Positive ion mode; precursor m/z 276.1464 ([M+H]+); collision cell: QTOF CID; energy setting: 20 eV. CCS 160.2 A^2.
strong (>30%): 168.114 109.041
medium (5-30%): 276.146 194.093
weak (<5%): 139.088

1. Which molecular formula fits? C13H17N5O2
2. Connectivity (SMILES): Cc1noc(C2CCCN(C(=O)c3cn[nH]c3C)C2)n1
